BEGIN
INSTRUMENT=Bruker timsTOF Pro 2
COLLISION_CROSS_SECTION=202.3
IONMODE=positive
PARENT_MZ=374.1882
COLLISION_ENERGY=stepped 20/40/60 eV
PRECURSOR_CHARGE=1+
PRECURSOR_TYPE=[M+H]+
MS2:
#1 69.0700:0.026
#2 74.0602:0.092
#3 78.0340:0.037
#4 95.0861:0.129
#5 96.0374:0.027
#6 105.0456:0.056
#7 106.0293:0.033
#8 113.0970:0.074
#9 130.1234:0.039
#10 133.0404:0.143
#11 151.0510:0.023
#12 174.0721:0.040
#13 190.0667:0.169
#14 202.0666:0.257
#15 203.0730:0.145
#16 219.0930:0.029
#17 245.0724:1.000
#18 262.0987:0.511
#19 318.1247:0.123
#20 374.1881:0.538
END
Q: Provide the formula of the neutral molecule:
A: C20H24FN3O3
Q: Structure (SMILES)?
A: CC1(C)CC(NC(=O)NCc2ccc(Oc3ccc(F)cc3)nc2)CCO1
